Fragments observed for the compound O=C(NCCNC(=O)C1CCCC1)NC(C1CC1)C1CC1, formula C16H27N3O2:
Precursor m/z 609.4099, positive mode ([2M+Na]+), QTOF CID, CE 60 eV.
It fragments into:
Small	179.1153 [C8H16N2NaO+] / 222.1227 [C11H16N3O2+]
Medium	205.0957 [C9H14N2NaO2+]
Large	316.2000 [C16H27N3NaO2+]
Ion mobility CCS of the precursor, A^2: 250.8
